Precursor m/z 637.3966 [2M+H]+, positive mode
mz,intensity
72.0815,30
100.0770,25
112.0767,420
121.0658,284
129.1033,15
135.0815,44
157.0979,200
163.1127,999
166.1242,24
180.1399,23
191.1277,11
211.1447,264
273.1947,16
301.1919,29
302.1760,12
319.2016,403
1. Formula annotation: C18H26N2O3
2. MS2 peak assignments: 319.2016 C18H27N2O3+; 163.1127 C11H15O+; 112.0767 C6H10NO+
3. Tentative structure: COc1ccc(C(C)(C)CNC(=O)C2CCCCC(=O)N2)cc1
4. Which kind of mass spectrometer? Bruker timsTOF Pro 2
5. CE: 60 eV
6. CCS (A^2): 253.9
